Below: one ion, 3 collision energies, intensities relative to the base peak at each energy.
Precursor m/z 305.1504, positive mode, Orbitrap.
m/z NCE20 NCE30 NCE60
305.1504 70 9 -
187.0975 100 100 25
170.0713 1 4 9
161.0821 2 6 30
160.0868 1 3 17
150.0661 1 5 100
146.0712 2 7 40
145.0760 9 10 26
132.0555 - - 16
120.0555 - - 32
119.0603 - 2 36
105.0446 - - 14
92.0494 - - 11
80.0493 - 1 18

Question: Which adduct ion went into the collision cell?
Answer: [M+H]+
Question: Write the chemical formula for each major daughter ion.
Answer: 187.0975 C10H11N4+, 161.0821 C8H9N4+, 160.0868 C9H10N3+, 146.0712 C8H8N3+, 145.0760 C9H9N2+, 132.0555 C7H6N3+, 120.0555 C6H6N3+, 119.0603 C7H7N2+
Question: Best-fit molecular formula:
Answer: C17H16N6
Question: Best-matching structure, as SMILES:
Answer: c12cc(C)nn1ccnc2N1CC(n2cnc3ccccc32)C1
